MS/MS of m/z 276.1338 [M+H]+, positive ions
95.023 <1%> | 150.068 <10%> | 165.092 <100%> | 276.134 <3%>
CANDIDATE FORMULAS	C12H19F2N3S (-0.9 ppm), C14H17N3O3 (-1.7 ppm), C9H20F3N3OS (-5.1 ppm), C13H22ClNO3 (-8.4 ppm); 16 CHNOPSFCl formulas within 10 ppm
FORMULA	C14H17N3O3
FRAGMENTS	165.092 C10H13O2+
SMILES	COc1ccc(CCNC(=O)c2cc[nH]n2)cc1OC
INSTRUMENT	Bruker timsTOF Pro 2
COLLISION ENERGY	20 eV
CCS	163.7
